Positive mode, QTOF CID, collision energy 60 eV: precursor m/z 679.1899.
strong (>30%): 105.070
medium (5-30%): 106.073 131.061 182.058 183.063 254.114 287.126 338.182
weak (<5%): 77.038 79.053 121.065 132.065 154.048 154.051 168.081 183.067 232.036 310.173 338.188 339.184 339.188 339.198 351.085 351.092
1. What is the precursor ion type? [2M+Na]+
2. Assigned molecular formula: C16H16N4O2S
3. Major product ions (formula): 105.070 C8H9+
4. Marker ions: 77.038 = phenyl
5. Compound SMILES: C(c1nnnn1-c1ccccc1)S(=O)(=O)Cc1ccc(C)cc1
